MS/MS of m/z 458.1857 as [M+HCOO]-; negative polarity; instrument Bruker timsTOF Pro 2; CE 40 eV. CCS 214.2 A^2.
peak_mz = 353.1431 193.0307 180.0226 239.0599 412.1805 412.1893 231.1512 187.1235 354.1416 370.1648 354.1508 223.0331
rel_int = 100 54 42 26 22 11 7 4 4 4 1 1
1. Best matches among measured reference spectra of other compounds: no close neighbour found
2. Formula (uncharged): C23H28ClN3O2
3. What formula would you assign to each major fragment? 412.1805 C23H27ClN3O2-, 353.1431 C21H22ClN2O-, 239.0599 C11H12ClN2O2-, 231.1512 C14H19N2O-, 180.0226 C9H7ClNO-
4. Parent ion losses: CH2O2 (formic acid from the adduct) to 412.1805
5. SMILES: c1cc(Cl)ccc1C(CC(=O)NCC(c1ccccc1)N1CCCC1)NC(C)=O
